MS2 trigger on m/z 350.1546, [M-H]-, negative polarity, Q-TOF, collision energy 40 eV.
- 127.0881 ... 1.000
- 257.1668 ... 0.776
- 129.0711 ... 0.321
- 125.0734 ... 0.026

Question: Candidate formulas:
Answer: C17H25N3O3S (+0.6 ppm), C22H22FNO2 (-4.5 ppm), C10H22FN9O2S (+5.0 ppm), C17H25F4NS (-7.1 ppm), C19H23F2NO3 (-7.8 ppm); 49 CHNOPSFCl formulas within 10 ppm
Question: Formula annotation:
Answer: C17H25N3O3S
Question: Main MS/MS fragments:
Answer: 257.1668 C16H21N2O-; 129.0711 C10H9-; 127.0881 C6H11N2O-
Question: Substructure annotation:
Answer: amide; sulfonamide; benzene ring; piperidine
Question: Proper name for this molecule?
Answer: N-(5-methyl-2,3-dihydro-1H-inden-1-yl)-1-(methylsulfamoyl)piperidine-4-carboxamide
Question: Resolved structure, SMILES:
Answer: CNS(=O)(=O)N1CCC(C(=O)NC2CCc3cc(C)ccc32)CC1
